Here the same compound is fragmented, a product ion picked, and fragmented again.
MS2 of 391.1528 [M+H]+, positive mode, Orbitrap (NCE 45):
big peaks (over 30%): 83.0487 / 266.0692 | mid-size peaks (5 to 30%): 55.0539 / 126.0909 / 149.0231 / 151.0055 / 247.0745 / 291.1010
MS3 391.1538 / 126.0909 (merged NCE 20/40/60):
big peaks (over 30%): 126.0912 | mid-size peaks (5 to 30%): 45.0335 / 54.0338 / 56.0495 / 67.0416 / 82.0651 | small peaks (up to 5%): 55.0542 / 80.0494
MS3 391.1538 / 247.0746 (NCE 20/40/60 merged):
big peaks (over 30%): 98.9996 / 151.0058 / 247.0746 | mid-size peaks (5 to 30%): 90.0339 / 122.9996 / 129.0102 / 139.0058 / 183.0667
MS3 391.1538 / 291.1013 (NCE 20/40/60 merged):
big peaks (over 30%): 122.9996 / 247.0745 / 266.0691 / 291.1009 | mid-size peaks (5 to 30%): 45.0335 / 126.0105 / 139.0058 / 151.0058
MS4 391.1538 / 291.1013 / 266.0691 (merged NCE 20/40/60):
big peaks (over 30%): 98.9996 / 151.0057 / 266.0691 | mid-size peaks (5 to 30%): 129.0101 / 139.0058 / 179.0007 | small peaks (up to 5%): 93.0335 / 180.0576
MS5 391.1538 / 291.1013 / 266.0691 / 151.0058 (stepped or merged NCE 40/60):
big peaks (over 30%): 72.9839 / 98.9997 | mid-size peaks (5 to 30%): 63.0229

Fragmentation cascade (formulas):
C19H24ClN4O3+, minus C12H12ClN3O2 gives C7H12NO+
C19H24ClN4O3+, minus C7H12O3 gives C12H12ClN4+
1. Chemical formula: C19H23ClN4O3
2. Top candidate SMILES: CCCc1nc(C(=O)N2CCOCC23CCOC3)nn1-c1ccccc1Cl
